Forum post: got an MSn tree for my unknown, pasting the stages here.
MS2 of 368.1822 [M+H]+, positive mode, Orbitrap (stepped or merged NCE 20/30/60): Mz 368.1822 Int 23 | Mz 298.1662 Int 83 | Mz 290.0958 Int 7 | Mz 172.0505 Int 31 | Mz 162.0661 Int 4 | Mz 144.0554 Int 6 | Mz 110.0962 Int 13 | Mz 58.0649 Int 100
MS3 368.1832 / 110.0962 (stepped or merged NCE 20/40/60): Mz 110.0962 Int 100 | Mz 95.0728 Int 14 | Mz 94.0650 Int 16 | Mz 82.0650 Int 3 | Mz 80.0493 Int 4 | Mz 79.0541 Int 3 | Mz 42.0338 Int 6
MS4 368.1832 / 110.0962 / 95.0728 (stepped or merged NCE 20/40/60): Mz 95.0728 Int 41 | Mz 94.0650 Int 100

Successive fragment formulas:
C18H22N7O2+, minus C11H10N6O2 gives C7H12N+, minus CH3 gives C6H9N+
Formula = C18H21N7O2
Smiles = O=C(NCC1CCCN(Cc2ncon2)C1)c1cccc(-n2cncn2)c1
